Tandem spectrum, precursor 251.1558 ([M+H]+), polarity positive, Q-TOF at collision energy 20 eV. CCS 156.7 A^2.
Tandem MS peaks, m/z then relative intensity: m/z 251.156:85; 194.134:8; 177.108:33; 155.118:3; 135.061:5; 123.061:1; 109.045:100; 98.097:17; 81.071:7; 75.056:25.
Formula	C14H19FN2O
Rdbe	6
Groups	urea, benzene ring, aryl fluoride
Smiles	CNC(=O)NCC1(c2ccc(F)cc2)CCCC1
